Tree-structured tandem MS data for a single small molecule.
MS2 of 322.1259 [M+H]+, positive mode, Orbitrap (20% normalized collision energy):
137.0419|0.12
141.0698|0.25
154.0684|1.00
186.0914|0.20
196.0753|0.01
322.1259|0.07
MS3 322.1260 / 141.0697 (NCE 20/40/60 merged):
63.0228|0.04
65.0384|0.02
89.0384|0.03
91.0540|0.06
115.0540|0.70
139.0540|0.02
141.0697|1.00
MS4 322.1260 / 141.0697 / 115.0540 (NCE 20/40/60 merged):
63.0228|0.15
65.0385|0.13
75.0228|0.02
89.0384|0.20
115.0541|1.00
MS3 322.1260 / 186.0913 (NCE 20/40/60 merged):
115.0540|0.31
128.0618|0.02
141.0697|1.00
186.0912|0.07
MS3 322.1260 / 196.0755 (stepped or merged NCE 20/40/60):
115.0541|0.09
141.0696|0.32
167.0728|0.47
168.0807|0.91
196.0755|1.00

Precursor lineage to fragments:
C20H20NOS+, minus C9H11NOS gives C11H9+, minus C2H2 gives C9H7+
C20H20NOS+, minus C8H8S gives C12H12NO+
C20H20NOS+, minus C7H10S gives C13H10NO+
Q: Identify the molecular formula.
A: C20H19NOS
Q: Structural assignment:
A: O=C(Cc1cccc2ccccc12)NCC1(c2ccsc2)CC1
